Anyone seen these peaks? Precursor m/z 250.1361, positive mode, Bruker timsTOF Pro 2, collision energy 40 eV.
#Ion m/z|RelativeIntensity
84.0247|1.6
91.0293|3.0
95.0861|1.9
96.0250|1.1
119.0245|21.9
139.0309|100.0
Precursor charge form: [M+H]+. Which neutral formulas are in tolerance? C10H17F2N3O2 (-0.2 ppm), C12H21ClFNO (-3.0 ppm), C13H16FN3O (+4.3 ppm); 9 CHNOPSFCl formulas within 10 ppm. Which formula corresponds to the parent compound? C13H16FN3O. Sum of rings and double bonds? 7. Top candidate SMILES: c1(F)ccc(NC(=O)N2CCC3(CCC3)C2)cn1. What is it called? N-(6-fluoropyridin-3-yl)-6-azaspiro[3.4]octane-6-carboxamide.
